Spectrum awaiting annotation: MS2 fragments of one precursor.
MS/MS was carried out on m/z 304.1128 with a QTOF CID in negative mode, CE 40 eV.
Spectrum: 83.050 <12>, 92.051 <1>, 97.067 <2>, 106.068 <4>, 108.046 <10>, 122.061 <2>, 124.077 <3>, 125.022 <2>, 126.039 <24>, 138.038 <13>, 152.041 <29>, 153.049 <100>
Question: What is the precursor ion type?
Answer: [M-H]-
Question: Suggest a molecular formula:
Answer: C15H19N3O2S
Question: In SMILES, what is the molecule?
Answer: O=C(CCc1c(C)noc1C)Nc1nc2c(s1)CCCC2
Question: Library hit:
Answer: 3-(3,5-dimethyl-1,2-oxazol-4-yl)-N-(4,5,6,7-tetrahydro-1,3-benzothiazol-2-yl)propanamide
